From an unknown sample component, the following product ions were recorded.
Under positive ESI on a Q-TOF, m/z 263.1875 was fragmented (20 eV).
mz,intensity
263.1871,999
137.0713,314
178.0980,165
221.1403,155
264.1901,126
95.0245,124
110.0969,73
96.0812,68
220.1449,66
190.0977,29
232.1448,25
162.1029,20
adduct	[M+H]+
precursor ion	C14H23N4O+
fragments	221.1403 C11H17N4O+, 178.0980 C9H12N3O+, 137.0713 C7H9N2O+, 110.0969 C7H12N+, 95.0245 C4H3N2O+
formula	C14H22N4O
groups	amide; tertiary amine; pyrrolidine; pyrazole
smiles	CC(C)n1nccc1C(=O)N1CCC2(CN(C)C2)C1
